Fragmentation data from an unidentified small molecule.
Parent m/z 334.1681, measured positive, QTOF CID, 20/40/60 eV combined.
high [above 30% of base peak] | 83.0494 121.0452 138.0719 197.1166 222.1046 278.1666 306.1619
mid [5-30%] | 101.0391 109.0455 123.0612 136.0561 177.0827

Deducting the [M+H]+ adduct from the precursor gives 334.1681 - 1.0073 = 333.1608 Da.
Entry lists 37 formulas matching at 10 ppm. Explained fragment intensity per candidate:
C13H21F2N5O3 -1.3 ppm, 72%
C16H20FN5O2 +2.2 ppm, 100%
C11H21ClFN9 +4.7 ppm, 74%
C11H23N7O3S +7.5 ppm, 81%
C11H23N7O3S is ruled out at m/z 109.0455, a fragment that C16H20FN5O2 explains as C7H6F+.
Preferred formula C16H20FN5O2 -- +2.2 ppm, RDBE 9, strongest fragment support.
Key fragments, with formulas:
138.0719 C8H9FN+, loss of C8H12N4O2
136.0561 C8H7FN+, loss of C8H14N4O2
121.0452 C8H6F+, loss of C8H15N5O2
109.0455 C7H6F+, loss of C9H15N5O2; fluorobenzyl
83.0494 C5H7O+, loss of C11H14FN5O
Taken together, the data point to C1(CNC(=O)C(Cc2cccc(F)c2)n2nnnc2C)CCOC1 (C16H20FN5O2).
